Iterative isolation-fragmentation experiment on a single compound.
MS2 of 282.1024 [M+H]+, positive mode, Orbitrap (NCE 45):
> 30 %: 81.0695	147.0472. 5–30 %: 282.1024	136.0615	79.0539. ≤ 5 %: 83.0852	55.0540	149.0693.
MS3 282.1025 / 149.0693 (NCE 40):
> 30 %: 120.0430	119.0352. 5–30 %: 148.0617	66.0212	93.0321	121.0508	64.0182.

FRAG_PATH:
C11H16N5O2S+, minus C5H9O2S gives C6H7N5+
1. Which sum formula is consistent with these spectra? C11H15N5O2S
2. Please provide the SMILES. O=S1(=O)CCC(CNc2ncnc3[nH]ncc23)CC1
